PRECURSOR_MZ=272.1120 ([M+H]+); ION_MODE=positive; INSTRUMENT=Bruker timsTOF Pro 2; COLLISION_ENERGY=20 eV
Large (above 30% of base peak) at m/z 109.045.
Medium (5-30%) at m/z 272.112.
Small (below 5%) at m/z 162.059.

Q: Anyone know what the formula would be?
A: C13H18FNO2S
Q: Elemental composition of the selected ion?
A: C13H19FNO2S+
Q: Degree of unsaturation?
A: 5
Q: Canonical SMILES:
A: CCN(Cc1ccccc1F)C1CCS(=O)(=O)C1
Q: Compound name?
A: 3-{ethyl[(2-fluorophenyl)methyl]amino}-1lambda6-thiolane-1,1-dione
